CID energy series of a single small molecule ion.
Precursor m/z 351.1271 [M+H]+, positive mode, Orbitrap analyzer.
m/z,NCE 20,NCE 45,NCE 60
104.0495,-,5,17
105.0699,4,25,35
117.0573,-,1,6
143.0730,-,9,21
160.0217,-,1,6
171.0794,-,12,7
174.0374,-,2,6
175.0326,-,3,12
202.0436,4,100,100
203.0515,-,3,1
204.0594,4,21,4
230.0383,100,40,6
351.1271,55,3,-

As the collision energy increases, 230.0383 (C11H8N3OS+) gives way to 202.0436 (C10H8N3S+) as the dominant ion.
Assigned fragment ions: 230.0383 C11H8N3OS+; 204.0594 C10H10N3S+; 202.0436 C10H8N3S+; 143.0730 C10H9N+; 105.0699 C8H9+; 104.0495 C7H6N+. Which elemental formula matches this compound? C19H18N4OS. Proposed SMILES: n1ccc(-c2ccc(SCC(=O)NCc3ccc(C)cc3)nn2)cc1.
